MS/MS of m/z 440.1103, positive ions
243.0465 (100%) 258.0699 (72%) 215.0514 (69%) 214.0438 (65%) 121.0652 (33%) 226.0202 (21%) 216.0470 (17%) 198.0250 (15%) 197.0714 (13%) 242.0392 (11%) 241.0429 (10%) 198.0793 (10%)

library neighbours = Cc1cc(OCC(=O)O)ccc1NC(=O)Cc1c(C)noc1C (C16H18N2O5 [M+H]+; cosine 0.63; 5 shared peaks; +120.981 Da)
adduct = [M+H]+
neutral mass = 439.1024
candidate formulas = C22H21N3O3S2 (+1.3 ppm), C14H17N9O6S (+1.8 ppm), C14H26Cl2F2N3O4P (+5.5 ppm); 254 CHNOPSFCl formulas within 10 ppm
formula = C22H21N3O3S2
fragments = 258.0699 C13H12N3OS+, 226.0202 C12H6N2OS+, 214.0438 C11H8N3S+
smiles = COc1ccc(-c2csc3ncnc(NC(C)c4ccc(S(C)(=O)=O)cc4)c23)cc1
instrument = Bruker timsTOF Pro 2
collision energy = 60 eV
ccs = 200.3
